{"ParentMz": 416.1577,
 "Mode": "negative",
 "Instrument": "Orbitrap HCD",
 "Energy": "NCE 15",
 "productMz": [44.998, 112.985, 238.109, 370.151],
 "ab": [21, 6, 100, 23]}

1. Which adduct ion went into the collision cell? [M+HCOO]-
2. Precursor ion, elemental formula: C19H22N5O6-
3. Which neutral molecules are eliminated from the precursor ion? CH2O2 (formic acid from the adduct) to 370.151
4. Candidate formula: C18H21N5O4
5. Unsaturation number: 11
6. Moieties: alcohol, benzene ring, imidazole, pyrimidine
7. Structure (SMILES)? OCC1OC(n2cnc3c(NCCc4ccccc4)ncnc32)C(O)C1O
